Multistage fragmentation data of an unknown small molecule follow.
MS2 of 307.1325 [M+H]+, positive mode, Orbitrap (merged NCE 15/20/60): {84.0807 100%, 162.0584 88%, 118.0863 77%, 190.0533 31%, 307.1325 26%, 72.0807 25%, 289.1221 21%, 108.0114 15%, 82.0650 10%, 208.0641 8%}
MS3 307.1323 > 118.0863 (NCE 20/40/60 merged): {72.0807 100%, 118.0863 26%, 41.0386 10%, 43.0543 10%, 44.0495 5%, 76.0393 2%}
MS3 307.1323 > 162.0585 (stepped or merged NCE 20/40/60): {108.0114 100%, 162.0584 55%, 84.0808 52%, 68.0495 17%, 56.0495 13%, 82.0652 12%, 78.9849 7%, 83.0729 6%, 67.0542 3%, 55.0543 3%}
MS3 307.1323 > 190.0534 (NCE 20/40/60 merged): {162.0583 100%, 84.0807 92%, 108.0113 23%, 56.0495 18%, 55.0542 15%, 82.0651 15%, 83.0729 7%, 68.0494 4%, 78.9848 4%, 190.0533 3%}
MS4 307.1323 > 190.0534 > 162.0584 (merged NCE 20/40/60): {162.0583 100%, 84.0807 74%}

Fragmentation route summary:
C12H23N2O5S+ -(C7H11NO3S)-> C5H12NO2+
C12H23N2O5S+ -(C6H11NO3)-> C6H12NO2S+
C12H23N2O5S+ -(C5H11NO2)-> C7H12NO3S+ -(CO)-> C6H12NO2S+
1. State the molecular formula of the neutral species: C12H22N2O5S
2. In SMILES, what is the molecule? CCCN(CC(=O)O)C(=O)C1CCN(S(C)(=O)=O)CC1
